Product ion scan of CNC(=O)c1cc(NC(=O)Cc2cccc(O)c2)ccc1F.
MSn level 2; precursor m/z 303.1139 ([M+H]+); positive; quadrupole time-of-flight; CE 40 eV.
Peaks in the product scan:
strong (>30%): 107.049 [C7H7O+]
medium (5-30%): 138.035 [C7H5FNO+] 272.072 [C15H11FNO3+] 164.015 [C8H3FNO2+] 112.056 [C6H7FN+] 110.040 [C6H5FN+] 169.078 [C8H10FN2O+] 77.039 [C6H5+] 79.054 [C6H7+]
weak (<5%): 198.073 [C13H9FN+] 196.076 [C13H10NO+] 83.030 171.061 199.056 216.082 [C13H11FNO+] 139.019
Collision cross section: 174.9
